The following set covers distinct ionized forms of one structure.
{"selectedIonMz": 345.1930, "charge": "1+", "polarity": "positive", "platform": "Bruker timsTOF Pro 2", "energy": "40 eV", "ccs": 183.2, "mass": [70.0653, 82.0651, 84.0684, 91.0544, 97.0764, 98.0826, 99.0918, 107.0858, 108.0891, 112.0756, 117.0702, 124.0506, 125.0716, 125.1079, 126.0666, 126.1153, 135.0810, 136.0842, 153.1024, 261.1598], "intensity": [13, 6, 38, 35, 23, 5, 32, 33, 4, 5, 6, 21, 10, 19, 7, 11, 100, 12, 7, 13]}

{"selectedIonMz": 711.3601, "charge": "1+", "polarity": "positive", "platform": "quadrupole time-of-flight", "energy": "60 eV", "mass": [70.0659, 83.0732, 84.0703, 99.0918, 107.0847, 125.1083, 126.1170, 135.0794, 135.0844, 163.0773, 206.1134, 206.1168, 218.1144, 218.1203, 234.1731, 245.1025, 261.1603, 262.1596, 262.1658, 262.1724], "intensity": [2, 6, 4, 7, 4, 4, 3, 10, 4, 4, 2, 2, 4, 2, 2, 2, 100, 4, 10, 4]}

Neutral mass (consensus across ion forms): 344.1857 from 345.1930 as [M+H]+; 344.1854 from 711.3601 as [2M+Na]+
Formula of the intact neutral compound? C18H24N4O3. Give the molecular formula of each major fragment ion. from the [2M+Na]+ precursor, 163.0773 C10H11O2+; 125.1083 C7H13N2+; 99.0918 C5H11N2+; 84.0703 C4H8N2+; 83.0732 C5H9N+. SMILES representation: Cc1ccc(OC(C)C(=O)N2CCN(Cc3noc(C)n3)CC2)cc1.
